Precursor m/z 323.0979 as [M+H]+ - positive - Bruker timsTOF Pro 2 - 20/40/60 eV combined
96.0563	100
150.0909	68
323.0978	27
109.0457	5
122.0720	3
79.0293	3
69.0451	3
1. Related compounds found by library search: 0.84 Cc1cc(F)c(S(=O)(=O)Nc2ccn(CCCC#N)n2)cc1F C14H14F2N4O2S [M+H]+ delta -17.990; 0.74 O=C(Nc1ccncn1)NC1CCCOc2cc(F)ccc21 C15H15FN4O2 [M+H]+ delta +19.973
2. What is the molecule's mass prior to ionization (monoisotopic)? 322.0900
3. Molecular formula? C14H15FN4O2S
4. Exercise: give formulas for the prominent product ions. 109.0457 C7H6F+
5. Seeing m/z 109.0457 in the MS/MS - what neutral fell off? C7H10N4O2S
6. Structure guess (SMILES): Cc1cc(F)cc(S(=O)(=O)Nc2ccn(CCCC#N)n2)c1
